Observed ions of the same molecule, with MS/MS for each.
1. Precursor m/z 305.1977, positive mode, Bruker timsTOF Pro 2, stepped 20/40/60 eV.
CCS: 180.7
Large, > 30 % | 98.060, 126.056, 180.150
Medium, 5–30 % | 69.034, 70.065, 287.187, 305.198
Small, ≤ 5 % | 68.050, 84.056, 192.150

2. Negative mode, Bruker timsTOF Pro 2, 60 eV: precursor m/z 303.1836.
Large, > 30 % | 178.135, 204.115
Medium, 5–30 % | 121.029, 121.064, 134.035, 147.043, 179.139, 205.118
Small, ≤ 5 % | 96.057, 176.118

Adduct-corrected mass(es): 304.1904 from 305.1977 as [M+H]+; 304.1909 from 303.1836 as [M-H]-.
{"formula": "C16H24N4O2", "fragments": "from the [M-H]- precursor, 204.115 C11H14N3O-, 178.135 C10H16N3-, 176.118 C10H14N3-, 134.035 C6H4N3O-, 96.057 C4H6N3-", "smiles": "O=C(CN1CCCC1=O)Nc1cc(C2CCCCCC2)[nH]n1"}
